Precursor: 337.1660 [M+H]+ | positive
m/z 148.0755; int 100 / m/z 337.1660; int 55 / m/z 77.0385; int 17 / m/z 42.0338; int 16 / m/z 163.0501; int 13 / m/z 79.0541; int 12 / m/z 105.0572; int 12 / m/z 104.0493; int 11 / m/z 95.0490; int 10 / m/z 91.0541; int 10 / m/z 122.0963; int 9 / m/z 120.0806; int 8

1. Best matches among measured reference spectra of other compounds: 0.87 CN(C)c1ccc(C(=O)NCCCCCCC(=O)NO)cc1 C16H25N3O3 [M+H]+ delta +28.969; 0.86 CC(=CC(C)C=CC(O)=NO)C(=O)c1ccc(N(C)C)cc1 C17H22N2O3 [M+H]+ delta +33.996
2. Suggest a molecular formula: C19H20N4O2
3. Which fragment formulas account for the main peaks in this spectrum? 148.0755 C9H10NO+; 77.0385 C6H5+; 42.0338 C2H4N+
4. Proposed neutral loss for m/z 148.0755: C10H11N3O
5. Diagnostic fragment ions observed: 77.0385 = phenyl
6. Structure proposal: C(C)n1cnc2cc(NC(=O)c3ccc(N(C)C)cc3)ccc2c1=O
7. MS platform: Orbitrap ID-X, MSn scans merged into one pseudo-MS2
8. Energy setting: stepped or merged NCE 20/40/45/60
